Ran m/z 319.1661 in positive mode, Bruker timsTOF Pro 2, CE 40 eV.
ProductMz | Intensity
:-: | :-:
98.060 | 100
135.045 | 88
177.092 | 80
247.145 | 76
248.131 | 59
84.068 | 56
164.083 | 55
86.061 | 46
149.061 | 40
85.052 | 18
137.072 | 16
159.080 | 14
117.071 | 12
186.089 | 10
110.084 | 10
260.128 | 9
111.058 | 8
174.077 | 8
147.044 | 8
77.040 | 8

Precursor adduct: [M+H]+. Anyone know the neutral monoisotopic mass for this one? 318.1580. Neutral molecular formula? C17H22N2O4. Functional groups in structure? amide, lactam, benzene ring. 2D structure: CC1(C)Cc2cccc(OCC(=O)N3CCNC(=O)CC3)c2O1.
